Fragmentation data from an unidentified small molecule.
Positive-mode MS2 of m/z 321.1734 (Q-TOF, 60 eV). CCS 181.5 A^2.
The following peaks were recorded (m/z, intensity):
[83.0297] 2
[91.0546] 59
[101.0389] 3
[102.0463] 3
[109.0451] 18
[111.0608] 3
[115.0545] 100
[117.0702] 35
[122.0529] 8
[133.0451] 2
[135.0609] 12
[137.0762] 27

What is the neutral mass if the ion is [M+H]+? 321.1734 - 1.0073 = 320.1661 Da.
Accurate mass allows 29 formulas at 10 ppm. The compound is C16H21FN4O2 (+4.0 ppm, 8 rings plus double bonds).
Diagnostic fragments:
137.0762 C9H10F+, loss of C7H12N4O2
135.0609 C9H8F+, loss of C7H14N4O2
122.0529 C8H7F+, loss of C8H15N4O2
117.0702 C9H9+, loss of C7H13FN4O2
115.0545 C9H7+, loss of C7H15FN4O2
111.0608 C7H8F+, loss of C9H14N4O2
109.0451 C7H6F+, loss of C9H16N4O2; fluorobenzyl
101.0389 C8H5+, loss of C8H17FN4O2
91.0546 C7H7+, loss of C9H15FN4O2; benzyl/tropylium
Likely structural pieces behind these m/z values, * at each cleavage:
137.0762 *C(C)c1ccc(F)c(C)c1
135.0609 *C(C)c1ccc(F)c(C)c1
117.0702 *c1ccc(C(*)C)cc1C
115.0545 *c1ccc(C(*)C)cc1C
Note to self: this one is Cc1cc(C(C)NC(=O)CCc2nc(N(C)C)no2)ccc1F, C16H21FN4O2.
